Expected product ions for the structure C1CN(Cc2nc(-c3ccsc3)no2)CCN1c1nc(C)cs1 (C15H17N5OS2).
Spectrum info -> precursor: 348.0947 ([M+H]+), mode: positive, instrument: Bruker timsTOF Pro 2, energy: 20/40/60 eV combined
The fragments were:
**major (>30%)** 196.091; 348.095; 141.049
**moderate (5-30%)** 115.034; 82.066; 167.065; 80.051
**minor (<5%)** 114.038; 153.049; 127.033; 139.033
Ion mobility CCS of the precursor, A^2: 182.1
